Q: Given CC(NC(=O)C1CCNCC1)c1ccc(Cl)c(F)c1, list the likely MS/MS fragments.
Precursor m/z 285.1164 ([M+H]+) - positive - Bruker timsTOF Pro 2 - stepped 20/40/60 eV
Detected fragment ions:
peaks = [
    (75.0232, 5, "C6H3+"),
    (84.0811, 33, "C5H10N+"),
    (94.0653, 13, "C6H8N+"),
    (101.0389, 25, "C8H5+"),
    (102.0463, 14, "C8H6+"),
    (112.0760, 100, "C6H10NO+"),
    (121.0451, 15, "C8H6F+"),
    (122.0528, 7, "C8H7F+"),
    (137.0159, 9),
    (157.0218, 36, "C8H7ClF+"),
    (285.1170, 54, "C14H19ClFN2O+")
]
